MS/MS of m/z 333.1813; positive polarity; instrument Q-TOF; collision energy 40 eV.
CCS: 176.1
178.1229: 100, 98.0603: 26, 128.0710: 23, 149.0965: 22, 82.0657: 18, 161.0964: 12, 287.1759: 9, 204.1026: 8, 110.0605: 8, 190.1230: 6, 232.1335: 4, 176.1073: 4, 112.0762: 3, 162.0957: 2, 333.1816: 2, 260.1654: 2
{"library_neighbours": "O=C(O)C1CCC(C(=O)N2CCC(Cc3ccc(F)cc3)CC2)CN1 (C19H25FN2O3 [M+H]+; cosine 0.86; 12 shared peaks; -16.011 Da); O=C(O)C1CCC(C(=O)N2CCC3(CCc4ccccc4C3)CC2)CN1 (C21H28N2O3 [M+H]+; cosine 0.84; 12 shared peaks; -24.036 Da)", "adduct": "[M+H]+", "neutral_mass": "332.1736", "formula": "C18H24N2O4", "precursor_ion": "C18H25N2O4+", "smiles": "c1ccc2c(c1OC)CCN(C(=O)C1CCC(C(=O)O)NC1)CC2"}
